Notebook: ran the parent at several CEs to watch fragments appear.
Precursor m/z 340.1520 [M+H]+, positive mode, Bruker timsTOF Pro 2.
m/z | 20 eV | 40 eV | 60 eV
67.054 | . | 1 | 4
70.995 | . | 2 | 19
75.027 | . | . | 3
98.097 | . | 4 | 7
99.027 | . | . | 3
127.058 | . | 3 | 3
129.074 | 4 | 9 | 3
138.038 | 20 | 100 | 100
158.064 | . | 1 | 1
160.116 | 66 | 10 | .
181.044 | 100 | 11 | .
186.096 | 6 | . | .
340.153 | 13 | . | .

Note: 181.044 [C8H9N2OS+] is the top peak at low CE, replaced by 138.038 [C7H8NS+] once the energy is high.
List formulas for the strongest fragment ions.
181.044 C8H9N2OS+; 160.116 C8H18NS+; 138.038 C7H8NS+; 70.995 C3H3S+
Which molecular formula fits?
C16H25N3OS2
Tentative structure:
CCSC1CCC(N(C)C(=O)NCc2csc(C3CC3)n2)C1
